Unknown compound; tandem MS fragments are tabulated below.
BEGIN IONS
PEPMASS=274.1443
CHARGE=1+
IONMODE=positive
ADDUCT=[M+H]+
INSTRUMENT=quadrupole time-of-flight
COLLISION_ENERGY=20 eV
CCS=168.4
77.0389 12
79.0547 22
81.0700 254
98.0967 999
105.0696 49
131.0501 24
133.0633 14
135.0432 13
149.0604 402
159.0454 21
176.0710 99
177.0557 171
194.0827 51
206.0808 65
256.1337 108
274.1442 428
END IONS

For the [M+H]+ case the neutral comes to 274.1443 - 1.0073 = 273.1370 Da.
Searched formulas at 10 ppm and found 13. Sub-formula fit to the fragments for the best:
C9H19N7OS -0.6 ppm, 99%
C16H19NO3 +1.9 ppm, 99%
C11H20ClN5O +5.1 ppm, 98%
C10H20N5O2P +5.7 ppm, 94%
C9H16FN7O2 +7.6 ppm, 90%
Candidate C16H19NO3 preferred (+1.9 ppm, RDBE 8); candidates such as C9H19N7OS achieve the same coverage only with more heteroatom kinds.
Sub-formulas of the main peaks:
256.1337 C16H18NO2+, loss of water (H2O)
206.0808 C11H12NO3+, loss of C5H8
177.0557 C10H9O3+, loss of C6H11N
176.0710 C10H10NO2+, loss of C6H10O
149.0604 C9H9O2+, loss of C7H11NO
98.0967 C6H12N+, loss of C10H8O3
81.0700 C6H9+, loss of C10H11NO3
Substructure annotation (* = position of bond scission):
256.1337 *C(=O)c1ccc(CCC(=O)NCC2CC=CC2)cc1
206.0808 *CNC(=O)CCc1ccc(C(=O)O)cc1
177.0557 *C(=O)CCc1ccc(C(=O)O)cc1
176.0710 *NC(=O)CCc1ccc(C(*)=O)cc1
Formula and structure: C16H19NO3; O=C(CCc1ccc(C(=O)O)cc1)NCC1CC=CC1
